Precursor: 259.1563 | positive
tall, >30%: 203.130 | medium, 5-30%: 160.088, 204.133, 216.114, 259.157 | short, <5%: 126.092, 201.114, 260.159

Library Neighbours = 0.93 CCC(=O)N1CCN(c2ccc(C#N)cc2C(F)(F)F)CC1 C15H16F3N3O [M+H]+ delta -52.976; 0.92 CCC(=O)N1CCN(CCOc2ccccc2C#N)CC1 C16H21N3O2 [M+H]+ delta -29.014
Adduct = [M+H]+
Formula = C14H18N4O
Fragments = 216.114 C12H14N3O+; 203.130 C11H15N4+; 160.088 C9H10N3+
Groups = amide, aniline nitrogen, benzene ring, piperazine, pyrazole
Smiles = CCC(=O)N1CCN(c2cccc3[nH]ncc23)CC1
Instrument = Bruker timsTOF Pro 2
Collision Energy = 20 eV
